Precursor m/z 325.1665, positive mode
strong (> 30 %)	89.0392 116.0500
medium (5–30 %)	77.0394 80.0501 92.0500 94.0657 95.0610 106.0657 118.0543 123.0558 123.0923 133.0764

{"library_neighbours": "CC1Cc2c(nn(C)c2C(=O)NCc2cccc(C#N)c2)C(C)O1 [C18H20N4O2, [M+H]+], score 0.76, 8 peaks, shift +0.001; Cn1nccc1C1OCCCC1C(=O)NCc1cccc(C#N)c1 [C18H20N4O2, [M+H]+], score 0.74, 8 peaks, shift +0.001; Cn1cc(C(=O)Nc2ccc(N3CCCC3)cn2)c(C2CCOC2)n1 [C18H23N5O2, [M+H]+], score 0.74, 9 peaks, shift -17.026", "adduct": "[M+H]+", "candidate_formulas": "C18H20N4O2 (+1.8 ppm), C16H25N2O3P (-3.3 ppm), C18H28OS2 (+3.3 ppm), C13H21ClN8 (+4.5 ppm); 33 CHNOPSFCl formulas within 10 ppm", "formula": "C18H20N4O2", "fragments": "123.0558 C6H7N2O+; 116.0500 C8H6N+; 95.0610 C5H7N2+; 92.0500 C6H6N+; 89.0392 C7H5+", "smiles": "CN(Cc1cccc(C#N)c1)C(=O)c1cn(C)nc1C1CCOC1", "instrument": "Bruker timsTOF Pro 2", "collision_energy": "60 eV", "ccs": "177.1"}
